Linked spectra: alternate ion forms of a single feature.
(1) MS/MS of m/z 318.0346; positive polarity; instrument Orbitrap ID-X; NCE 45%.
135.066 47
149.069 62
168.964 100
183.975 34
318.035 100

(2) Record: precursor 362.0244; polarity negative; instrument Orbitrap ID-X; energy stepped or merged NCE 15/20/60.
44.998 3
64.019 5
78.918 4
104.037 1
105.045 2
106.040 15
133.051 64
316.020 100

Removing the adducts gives 317.0273 from 318.0346 as [M+H]+; 317.0262 from 362.0244 as [M+HCOO]-.
Formula	C13H12BrN5
Fragments	from the [M+HCOO]- precursor, 133.051 C6H5N4-, 78.918 Br-
Smiles	Cc1nnc2ccc(NCc3ccc(Br)cc3)nn12
